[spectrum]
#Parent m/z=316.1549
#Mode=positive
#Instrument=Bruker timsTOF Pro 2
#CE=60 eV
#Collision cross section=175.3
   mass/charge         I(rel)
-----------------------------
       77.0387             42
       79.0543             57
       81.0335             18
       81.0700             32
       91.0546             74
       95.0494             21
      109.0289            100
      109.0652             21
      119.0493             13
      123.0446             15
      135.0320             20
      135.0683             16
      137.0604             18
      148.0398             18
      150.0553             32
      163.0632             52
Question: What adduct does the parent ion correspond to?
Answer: [M+H]+
Question: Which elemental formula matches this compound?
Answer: C18H21NO4
Question: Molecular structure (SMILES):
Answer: COc1ccc2c(c1)N(C(=O)c1occc1C(C)C)CC(C)O2
